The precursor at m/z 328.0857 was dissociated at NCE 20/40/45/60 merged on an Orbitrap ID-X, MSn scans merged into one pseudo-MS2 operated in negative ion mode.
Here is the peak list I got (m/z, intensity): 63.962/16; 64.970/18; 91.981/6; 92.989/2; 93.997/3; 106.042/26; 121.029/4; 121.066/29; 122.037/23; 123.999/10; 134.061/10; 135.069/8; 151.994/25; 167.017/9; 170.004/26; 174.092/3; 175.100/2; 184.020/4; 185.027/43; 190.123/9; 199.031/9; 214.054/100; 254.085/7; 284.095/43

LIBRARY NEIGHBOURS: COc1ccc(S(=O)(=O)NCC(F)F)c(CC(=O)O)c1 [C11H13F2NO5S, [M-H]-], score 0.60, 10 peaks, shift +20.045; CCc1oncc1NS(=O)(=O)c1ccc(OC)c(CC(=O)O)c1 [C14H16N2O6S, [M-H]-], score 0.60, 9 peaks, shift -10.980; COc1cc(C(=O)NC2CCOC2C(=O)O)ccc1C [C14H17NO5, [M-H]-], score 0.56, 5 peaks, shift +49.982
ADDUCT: [M-H]-
NEUTRAL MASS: 329.0933
FORMULA: C14H19NO6S
PRECURSOR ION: C14H18NO6S-
SMILES: COc1ccc(S(=O)(=O)N(C)C2CCOC2)c(CC(=O)O)c1
